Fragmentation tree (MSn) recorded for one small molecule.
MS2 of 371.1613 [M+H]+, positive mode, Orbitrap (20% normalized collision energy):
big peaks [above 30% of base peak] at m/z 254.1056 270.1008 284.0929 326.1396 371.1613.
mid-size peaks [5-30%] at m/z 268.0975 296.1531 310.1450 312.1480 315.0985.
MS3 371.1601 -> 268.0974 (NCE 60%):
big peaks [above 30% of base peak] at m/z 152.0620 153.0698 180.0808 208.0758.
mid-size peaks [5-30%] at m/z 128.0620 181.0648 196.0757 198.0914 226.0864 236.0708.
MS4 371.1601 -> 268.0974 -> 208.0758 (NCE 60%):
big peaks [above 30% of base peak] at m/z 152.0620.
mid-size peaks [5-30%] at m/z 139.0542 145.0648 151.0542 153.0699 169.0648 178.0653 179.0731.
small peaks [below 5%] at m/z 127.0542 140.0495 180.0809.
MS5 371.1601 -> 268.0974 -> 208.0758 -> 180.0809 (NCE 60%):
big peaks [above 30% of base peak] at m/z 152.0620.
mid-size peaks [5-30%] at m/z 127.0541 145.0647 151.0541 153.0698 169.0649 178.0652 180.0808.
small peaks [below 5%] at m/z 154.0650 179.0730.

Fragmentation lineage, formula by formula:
C20H23N2O5+ -(C4H9NO2)-> C16H14NO3+ -(C2H4O2)-> C14H10NO+ -(CO)-> C13H10N+
- Write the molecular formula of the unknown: C20H22N2O5
- Give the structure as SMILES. O(C)C(=O)c1c(C)nc(C)c(C(=O)OCC(C)C)c1-c1ccccc1N=O
- What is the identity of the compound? Dehydronitrosonisoldipine
